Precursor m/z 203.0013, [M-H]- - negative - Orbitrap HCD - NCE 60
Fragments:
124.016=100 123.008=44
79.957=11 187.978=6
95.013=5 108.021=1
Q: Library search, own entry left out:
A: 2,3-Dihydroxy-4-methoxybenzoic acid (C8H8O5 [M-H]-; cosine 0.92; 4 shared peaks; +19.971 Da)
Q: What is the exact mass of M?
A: 204.0092
Q: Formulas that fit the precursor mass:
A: C9H5N2O2P (-1.4 ppm), C5H10F2O2S2 (-2.2 ppm), C7H8O5S (-3.3 ppm), C8H9FOS2 (+3.4 ppm), C5H2F2N4O3 (-4.5 ppm); 6 CHNOPSFCl formulas within 5 ppm
Q: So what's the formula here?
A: C7H8O5S
Q: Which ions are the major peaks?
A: 187.978 C6H4O5S-; 79.957 O3S-
Q: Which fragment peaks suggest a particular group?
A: 79.957 = SO3 radical anion
Q: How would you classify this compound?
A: Phenols / Methoxyphenols
Q: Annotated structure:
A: COc1cc(S(=O)(=O)O)ccc1O
Q: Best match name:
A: 4-hydroxy-3-methoxybenzenesulfonic acid
